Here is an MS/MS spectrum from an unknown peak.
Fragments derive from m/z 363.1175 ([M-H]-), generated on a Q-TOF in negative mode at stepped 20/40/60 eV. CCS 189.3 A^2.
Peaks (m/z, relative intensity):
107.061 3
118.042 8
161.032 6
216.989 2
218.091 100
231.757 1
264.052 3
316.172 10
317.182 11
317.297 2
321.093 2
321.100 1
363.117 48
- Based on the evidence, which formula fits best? C16H15F3N6O
- Elucidated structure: O=C(c1cnn2cccnc12)N1CCCC(c2cc(C(F)(F)F)[nH]n2)C1
